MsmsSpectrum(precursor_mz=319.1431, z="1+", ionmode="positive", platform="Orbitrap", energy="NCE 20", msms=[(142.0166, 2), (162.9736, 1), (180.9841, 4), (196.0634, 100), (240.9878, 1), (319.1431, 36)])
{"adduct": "[M+H]+", "neutral_mass": "318.1360", "candidate_formulas": "C11H24ClFN2O5 (+0.1 ppm), C15H19ClN6 (-0.5 ppm), C13H15FN8O (+1.7 ppm), C10H16F2N8O2 (-1.9 ppm), C13H23F4O2P (-4.3 ppm); 23 CHNOPSFCl formulas within 5 ppm", "formula": "C15H19ClN6", "precursor_ion": "C15H20ClN6+", "groups": "piperidine; pyrimidine; aryl chloride", "smiles": "n1cc(Cl)cnc1N1CCCC(N(C)c2ncc(C)cn2)C1"}
